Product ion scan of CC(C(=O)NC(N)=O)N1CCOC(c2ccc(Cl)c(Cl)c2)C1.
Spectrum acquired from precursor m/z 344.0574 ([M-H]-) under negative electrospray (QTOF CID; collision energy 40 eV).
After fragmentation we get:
large: 186.9723
medium: 158.9759,185.9877
small: 97.0418
Ion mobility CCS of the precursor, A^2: 179.3
